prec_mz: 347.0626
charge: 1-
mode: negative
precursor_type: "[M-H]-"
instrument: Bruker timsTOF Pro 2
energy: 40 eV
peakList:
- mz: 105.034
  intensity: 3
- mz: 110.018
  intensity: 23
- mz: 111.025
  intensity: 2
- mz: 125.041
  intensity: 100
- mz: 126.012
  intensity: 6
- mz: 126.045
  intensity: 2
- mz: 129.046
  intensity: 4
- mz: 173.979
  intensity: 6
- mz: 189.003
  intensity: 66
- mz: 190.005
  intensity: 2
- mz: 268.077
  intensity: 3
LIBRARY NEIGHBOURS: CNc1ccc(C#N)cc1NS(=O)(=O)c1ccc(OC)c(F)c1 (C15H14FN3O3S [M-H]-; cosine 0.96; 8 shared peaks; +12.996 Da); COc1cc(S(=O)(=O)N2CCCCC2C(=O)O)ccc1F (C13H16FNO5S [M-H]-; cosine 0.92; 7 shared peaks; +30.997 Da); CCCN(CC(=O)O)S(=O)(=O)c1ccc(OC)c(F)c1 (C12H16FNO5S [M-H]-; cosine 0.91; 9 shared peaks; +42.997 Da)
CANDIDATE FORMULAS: C17H17ClN2O2S (-0.1 ppm), C15H13FN4O3S (+1.8 ppm), C11H18F2O8S (+2.4 ppm), C19H18Cl2O2 (+4.3 ppm), C11H9FN10OS (+9.5 ppm); 117 CHNOPSFCl formulas within 10 ppm
FORMULA: C15H13FN4O3S
PRECURSOR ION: C15H12FN4O3S-
FRAGMENTS: 189.003 C7H6FO3S-; 129.046 C8H5N2-; 125.041 C7H6FO-
GROUPS: methoxy; sulfonamide; benzene ring; pyridine; pyrazole; aryl fluoride
SMILES: S(=O)(=O)(Nc1cc(-c2ccncc2)n[nH]1)c1ccc(OC)c(F)c1
NAME: 3-fluoro-4-methoxy-N-[3-(pyridin-4-yl)-1H-pyrazol-5-yl]benzene-1-sulfonamide
